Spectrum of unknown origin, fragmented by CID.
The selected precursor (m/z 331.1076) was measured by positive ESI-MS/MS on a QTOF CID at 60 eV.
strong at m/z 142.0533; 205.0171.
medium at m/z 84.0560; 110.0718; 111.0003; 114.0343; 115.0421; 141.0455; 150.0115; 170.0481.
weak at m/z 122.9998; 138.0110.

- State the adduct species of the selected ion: [M+H]+
- Provide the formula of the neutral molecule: C15H15ClN6O
- Which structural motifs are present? amide; benzene ring; pyrazole; aryl chloride
- Structure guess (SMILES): C(C)(NC(=O)c1ccn(-c2ccccc2Cl)n1)c1nncn1C
- Known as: 1-(2-chlorophenyl)-N-[1-(4-methyl-4H-1,2,4-triazol-3-yl)ethyl]-1H-pyrazole-3-carboxamide
